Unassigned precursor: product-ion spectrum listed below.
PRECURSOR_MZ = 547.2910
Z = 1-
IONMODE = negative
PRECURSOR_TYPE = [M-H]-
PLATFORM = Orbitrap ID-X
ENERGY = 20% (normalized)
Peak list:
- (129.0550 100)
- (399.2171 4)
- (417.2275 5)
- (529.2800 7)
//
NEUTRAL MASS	548.2985
PRECURSOR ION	C30H43O9-
NEUTRAL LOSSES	H2O (water) to 529.2800
FORMULA	C30H44O9
RDBE	9
NP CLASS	Terpenoids / Triterpenoids / Lanostane, Tirucallane and Euphane triterpenoids
SMILES	C1CC2(C)C3=C(C(O)CC2C(C)(C)C1O)C1(C)C(=O)CC(C(C)(O)CC(=O)CC(C)C(=O)O)C1(C)C(O)C3=O
NAME	20-Hydroxylganoderic acid G
MAIN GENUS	Ganoderma
